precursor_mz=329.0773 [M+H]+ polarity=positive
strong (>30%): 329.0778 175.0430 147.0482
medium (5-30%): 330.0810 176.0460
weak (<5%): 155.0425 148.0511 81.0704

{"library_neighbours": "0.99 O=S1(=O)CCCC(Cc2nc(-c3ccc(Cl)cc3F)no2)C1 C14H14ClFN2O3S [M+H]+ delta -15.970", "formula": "C14H14F2N2O3S", "name": "3-{[3-(2,4-difluorophenyl)-1,2,4-oxadiazol-5-yl]methyl}-1lambda6-thiane-1,1-dione", "smiles": "O=S1(=O)CCCC(Cc2nc(-c3ccc(F)cc3F)no2)C1", "instrument": "Bruker timsTOF Pro 2", "collision_energy": "20 eV", "ccs": "165.9"}
